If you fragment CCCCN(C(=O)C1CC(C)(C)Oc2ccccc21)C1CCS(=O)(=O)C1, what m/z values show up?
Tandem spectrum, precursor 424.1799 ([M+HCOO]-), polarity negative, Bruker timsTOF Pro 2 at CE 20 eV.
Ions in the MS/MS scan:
260.166 100 C16H22NO2-
378.176 17 C20H28NO4S-
161.098 5 C11H13O-
Collision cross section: 201.8
